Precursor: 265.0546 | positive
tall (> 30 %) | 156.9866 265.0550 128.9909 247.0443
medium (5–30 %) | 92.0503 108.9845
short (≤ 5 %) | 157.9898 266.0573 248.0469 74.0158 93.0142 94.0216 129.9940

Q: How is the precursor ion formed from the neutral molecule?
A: [M+H]+
Q: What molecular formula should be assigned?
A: C13H10ClFN2O
Q: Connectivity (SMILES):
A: O=C(NCc1ccccn1)c1ccc(Cl)cc1F
Q: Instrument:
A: Bruker timsTOF Pro 2
Q: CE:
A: stepped 20/40/60 eV
Q: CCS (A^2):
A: 155.2
